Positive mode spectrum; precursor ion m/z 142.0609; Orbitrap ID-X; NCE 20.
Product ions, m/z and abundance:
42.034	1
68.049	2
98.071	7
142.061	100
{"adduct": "[M+H]+", "neutral_mass": "141.0538", "candidate_formulas": "C5H7N3O2 (-1.4 ppm)", "formula": "C5H7N3O2", "precursor_ion": "C5H8N3O2+", "fragments": "98.071 C4H8N3+", "neutral_losses": "CO2 (carbon dioxide) to 98.071", "smiles": "Cn1nnc(C)c1C(=O)O", "name": "1,4-dimethyl-1-1,2,3-triazole-5-carboxylic acid"}
